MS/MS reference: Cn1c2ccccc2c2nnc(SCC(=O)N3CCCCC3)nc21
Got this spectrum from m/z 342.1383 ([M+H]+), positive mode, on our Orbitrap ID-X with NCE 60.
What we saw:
229.0556 100 <C11H9N4S+>
201.0367 20
257.0507 17 <C12H9N4OS+>
143.0610 4
173.0304 3
